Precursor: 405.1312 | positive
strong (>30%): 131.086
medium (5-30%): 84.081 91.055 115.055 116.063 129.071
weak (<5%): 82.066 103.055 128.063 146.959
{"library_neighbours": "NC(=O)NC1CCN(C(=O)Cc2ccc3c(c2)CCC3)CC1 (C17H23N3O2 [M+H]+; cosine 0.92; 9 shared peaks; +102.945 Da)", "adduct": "[M+H]+", "neutral_mass": "404.1228", "candidate_formulas": "C20H24N2O3S2 (+2.7 ppm), C19H26ClFO4S (+3.7 ppm), C14H17N10O3P (+4.1 ppm), C14H20F4N2O7 (+8.1 ppm), C12H24N2O13 (-9.7 ppm); 184 CHNOPSFCl formulas within 10 ppm", "formula": "C20H24N2O3S2", "fragments": "131.086 C10H11+, 129.071 C10H9+, 116.063 C9H8+, 91.055 C7H7+, 84.081 C5H10N+", "smiles": "C1CN(C(=O)Cc2ccc3c(c2)CCC3)CCC1NS(=O)(=O)c1cccs1", "name": "N-{1-[2-(2,3-dihydro-1H-inden-5-yl)acetyl]piperidin-4-yl}thiophene-2-sulfonamide", "instrument": "Bruker timsTOF Pro 2", "collision_energy": "60 eV", "ccs": "198.3"}
